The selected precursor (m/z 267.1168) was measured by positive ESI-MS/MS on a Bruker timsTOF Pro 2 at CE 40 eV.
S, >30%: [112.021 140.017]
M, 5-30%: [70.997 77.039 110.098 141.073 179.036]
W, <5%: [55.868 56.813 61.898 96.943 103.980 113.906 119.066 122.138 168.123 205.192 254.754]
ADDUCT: [M+H-H2O]+
PRECURSOR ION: C13H19N2O2S+
FRAGMENTS: 140.017 C6H6NOS+, 112.021 C5H6NS+, 110.098 C7H12N+, 77.039 C6H5+
FORMULA: C13H20N2O3S
SMILES: Cc1nc(C)c(C(=O)N(C)CC2(O)CCOCC2)s1
